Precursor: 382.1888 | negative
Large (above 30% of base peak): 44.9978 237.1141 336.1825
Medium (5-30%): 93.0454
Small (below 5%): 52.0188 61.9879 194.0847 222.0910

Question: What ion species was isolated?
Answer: [M+HCOO]-
Question: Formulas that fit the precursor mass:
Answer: C19H23N5O (+1.0 ppm), C17H28N3O2P (-3.9 ppm), C18H28ClN3O (-4.4 ppm); 12 CHNOPSFCl formulas within 5 ppm
Question: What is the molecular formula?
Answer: C19H23N5O
Question: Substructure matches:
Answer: amide; benzene ring; pyrimidine
Question: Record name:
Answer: N-BUTYL-2-{5,7-DIMETHYL-2-PHENYL-[1,2,4]TRIAZOLO[1,5-A]PYRIMIDIN-6-YL}ACETAMIDE
Question: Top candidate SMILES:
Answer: CCCCNC(=O)Cc1c(C)nc2nc(-c3ccccc3)nn2c1C
Question: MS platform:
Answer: Orbitrap ID-X
Question: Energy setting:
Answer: NCE 15/20/60 merged
